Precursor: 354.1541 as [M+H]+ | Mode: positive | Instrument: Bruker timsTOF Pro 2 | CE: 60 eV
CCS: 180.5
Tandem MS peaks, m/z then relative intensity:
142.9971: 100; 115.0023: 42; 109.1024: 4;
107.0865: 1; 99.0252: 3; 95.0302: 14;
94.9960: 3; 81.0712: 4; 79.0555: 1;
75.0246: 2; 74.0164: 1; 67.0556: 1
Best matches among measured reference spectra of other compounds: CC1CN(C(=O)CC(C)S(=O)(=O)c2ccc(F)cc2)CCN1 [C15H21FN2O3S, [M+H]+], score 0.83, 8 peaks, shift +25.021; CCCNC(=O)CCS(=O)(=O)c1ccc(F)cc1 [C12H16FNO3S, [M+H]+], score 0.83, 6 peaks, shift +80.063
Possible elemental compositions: C13H19F4N5O2 (-1.9 ppm), C18H24FNO3S (+2.1 ppm), C13H27N3O4S2 (+7.2 ppm); 55 CHNOPSFCl formulas within 10 ppm
What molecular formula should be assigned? C18H24FNO3S
Annotated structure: CC(CS(=O)(=O)c1ccc(F)cc1)C(=O)NCCC1=CCCCC1
